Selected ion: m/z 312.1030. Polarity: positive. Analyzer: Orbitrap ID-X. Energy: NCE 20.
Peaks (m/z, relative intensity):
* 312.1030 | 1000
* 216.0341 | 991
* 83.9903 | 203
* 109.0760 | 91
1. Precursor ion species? [M+H]+
2. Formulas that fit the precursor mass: C14H13N7S (+1.3 ppm), C13H15ClFN5O (+2.6 ppm), C21H13NO2 (+3.5 ppm); 25 CHNOPSFCl formulas within 5 ppm
3. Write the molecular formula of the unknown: C14H13N7S
4. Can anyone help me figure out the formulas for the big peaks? 216.0341 C9H6N5S+, 109.0760 C6H9N2+
5. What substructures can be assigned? pyridine, pyrazole
6. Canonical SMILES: C(c1nnc2sc(-c3ccncc3)nn12)n1nc(C)cc1C
